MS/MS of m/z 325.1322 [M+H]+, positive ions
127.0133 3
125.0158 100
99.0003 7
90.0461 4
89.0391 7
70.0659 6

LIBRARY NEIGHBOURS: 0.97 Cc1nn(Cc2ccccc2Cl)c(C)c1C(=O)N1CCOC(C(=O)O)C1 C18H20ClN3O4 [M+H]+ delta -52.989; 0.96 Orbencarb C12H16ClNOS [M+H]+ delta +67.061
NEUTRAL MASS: 324.1241
FORMULA: C16H21ClN2O3
DIAGNOSTIC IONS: 125.0158 = chlorobenzyl
SMILES: CCN(CC(=O)O)C1CC(NC(=O)Cc2ccccc2Cl)C1
INSTRUMENT: Bruker timsTOF Pro 2
COLLISION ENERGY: 60 eV
CCS: 182.6
